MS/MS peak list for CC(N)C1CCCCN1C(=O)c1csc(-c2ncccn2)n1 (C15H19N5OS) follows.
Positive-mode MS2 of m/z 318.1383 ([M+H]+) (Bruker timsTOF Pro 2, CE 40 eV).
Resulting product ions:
[300.128,100.0%] (C15H18N5S+)
[208.019,8.8%]
[207.034,2.3%] (C8H7N4OS+)
[190.008,90.8%] (C8H4N3OS+)
[164.029,4.2%] (C7H6N3S+)
[162.013,11.7%] (C7H4N3S+)
[112.113,69.7%] (C7H14N+)
[95.086,22.1%] (C7H11+)
[93.071,2.4%] (C7H9+)
[84.082,8.6%] (C5H10N+)
CCS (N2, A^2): 178.8
